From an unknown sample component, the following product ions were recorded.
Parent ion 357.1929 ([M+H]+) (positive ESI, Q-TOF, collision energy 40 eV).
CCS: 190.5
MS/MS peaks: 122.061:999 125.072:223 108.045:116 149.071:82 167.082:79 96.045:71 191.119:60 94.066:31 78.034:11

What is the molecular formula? C19H24N4O3. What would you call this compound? N-[(4-{[1-(1,5-dimethyl-1H-pyrrole-2-carbonyl)pyrrolidin-3-yl]oxy}pyridin-2-yl)methyl]acetamide. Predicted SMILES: CC(=O)NCc1cc(OC2CCN(C(=O)c3ccc(C)n3C)C2)ccn1.
